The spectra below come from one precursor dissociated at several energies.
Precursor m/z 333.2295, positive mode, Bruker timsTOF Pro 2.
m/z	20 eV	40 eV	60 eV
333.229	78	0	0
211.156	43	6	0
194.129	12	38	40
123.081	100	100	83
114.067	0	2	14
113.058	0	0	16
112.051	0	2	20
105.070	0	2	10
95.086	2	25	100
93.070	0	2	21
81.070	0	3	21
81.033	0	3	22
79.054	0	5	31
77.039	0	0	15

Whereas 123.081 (C8H11O+) is the most intense fragment under gentle conditions, 95.086 (C7H11+) prevails under harsh ones.
Adduct: [M+H]+
Fragments: 211.156 C10H19N4O+; 194.129 C10H16N3O+; 123.081 C8H11O+; 114.067 C4H8N3O+; 112.051 C4H6N3O+; 105.070 C8H9+; 95.086 C7H11+; 93.070 C7H9+
Formula: C18H28N4O2
Name: 2-cyclohexylidene-N-[(1R,2R)-2-[(4-methyl-5-oxo-4,5-dihydro-1H-1,2,4-triazol-3-yl)methyl]cyclohexyl]acetamide
Smiles: Cn1c(CC2CCCCC2NC(=O)C=C2CCCCC2)n[nH]c1=O
